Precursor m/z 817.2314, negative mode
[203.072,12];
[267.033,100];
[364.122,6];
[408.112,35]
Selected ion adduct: [2M-H]-. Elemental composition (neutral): C19H23NO7S. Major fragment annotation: 408.112 C19H22NO7S-; 267.033 C12H11O5S-; 203.072 C12H11O3-. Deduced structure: C(=O)(O)C1CCCCCN1S(=O)(=O)c1ccc2oc(C(=O)OCC)c(C)c2c1. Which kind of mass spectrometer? Bruker timsTOF Pro 2. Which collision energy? 60 eV. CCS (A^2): 265.4.
